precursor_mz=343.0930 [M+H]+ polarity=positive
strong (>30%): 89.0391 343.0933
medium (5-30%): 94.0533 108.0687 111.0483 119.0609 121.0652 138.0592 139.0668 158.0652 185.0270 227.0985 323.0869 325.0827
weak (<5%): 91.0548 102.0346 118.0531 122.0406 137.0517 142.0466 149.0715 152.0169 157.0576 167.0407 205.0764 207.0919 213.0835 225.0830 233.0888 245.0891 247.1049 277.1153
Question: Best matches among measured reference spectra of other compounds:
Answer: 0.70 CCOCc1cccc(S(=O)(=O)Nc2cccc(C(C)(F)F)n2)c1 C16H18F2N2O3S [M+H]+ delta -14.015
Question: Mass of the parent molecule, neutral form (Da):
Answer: 342.0850
Question: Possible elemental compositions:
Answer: C15H16F2N2O3S (+2.2 ppm), C9H17F2N6O2PS (+5.2 ppm), C12H14F4N2O5 (+5.4 ppm); 105 CHNOPSFCl formulas within 10 ppm
Question: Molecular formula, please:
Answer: C15H16F2N2O3S
Question: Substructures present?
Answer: methoxy, sulfonamide, benzene ring, pyridine
Question: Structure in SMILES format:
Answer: COCc1ccc(S(=O)(=O)Nc2cccc(C(C)(F)F)n2)cc1
Question: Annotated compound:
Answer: N-[6-(1,1-difluoroethyl)pyridin-2-yl]-4-(methoxymethyl)benzene-1-sulfonamide
Question: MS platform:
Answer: Bruker timsTOF Pro 2
Question: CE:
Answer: stepped 20/40/60 eV
Question: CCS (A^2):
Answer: 176.9
